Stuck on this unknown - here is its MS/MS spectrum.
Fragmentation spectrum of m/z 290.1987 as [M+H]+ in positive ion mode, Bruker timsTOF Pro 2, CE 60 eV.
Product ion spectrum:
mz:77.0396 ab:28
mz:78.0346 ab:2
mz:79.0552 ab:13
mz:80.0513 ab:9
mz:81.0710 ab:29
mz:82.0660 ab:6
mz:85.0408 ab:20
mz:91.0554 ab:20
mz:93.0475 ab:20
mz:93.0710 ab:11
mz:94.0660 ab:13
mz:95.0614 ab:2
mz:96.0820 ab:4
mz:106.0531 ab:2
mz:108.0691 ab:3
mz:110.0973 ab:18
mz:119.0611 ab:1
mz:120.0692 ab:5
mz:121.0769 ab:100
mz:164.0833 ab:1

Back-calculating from [M+H]+, 290.1987 - 1.0073 yields a neutral mass of 289.1914 Da.
Entry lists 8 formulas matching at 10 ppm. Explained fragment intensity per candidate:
C12H24FN5O2 +0.1 ppm, 27%
C13H28N3O2P -1.7 ppm, 37%
C15H23N5O +4.0 ppm, 58%
C12H27N5OS -7.6 ppm, 21%
C15H23N5O was retained as the molecular formula: +4.0 ppm, RDBE 7, best fragment agreement.
Fragment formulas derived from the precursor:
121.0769 C7H9N2+, loss of C8H15N3O
110.0973 C7H12N+, loss of C8H12N4O
94.0660 C6H8N+, loss of C9H16N4O
91.0554 C7H7+, loss of C8H17N5O
85.0408 C3H5N2O+, loss of C12H19N3
81.0710 C6H9+, loss of C9H15N5O
77.0396 C6H5+, loss of C9H19N5O
Possible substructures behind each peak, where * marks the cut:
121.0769 *CCc1cnc(C)cn1
Name: 8-amino-N-[2-(5-methylpyrazin-2-yl)ethyl]-6-azaspiro[3.4]octane-6-carboxamide; Formula: C15H23N5O; SMILES: Cc1cnc(CCNC(=O)N2CC(N)C3(CCC3)C2)cn1
